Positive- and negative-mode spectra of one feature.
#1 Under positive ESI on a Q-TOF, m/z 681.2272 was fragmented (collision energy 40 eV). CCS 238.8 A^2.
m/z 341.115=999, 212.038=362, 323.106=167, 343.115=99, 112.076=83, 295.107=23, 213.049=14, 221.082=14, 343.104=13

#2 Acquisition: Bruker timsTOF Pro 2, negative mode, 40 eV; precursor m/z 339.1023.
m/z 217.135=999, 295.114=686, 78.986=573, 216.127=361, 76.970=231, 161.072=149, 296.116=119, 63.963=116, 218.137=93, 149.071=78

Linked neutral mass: 340.1100 from 681.2272 as [2M+H]+; 340.1096 from 339.1023 as [M-H]-
formula	C15H20N2O5S
fragments	from the [M-H]- precursor, 295.114 C14H19N2O3S-, 217.135 C13H17N2O-, 161.072 C9H9N2O-, 78.986 CH3O2S-, 76.970 CHO2S-
smiles	Cc1ccc(C(=O)N2CCCC(C(=O)O)C2)cc1NS(C)(=O)=O
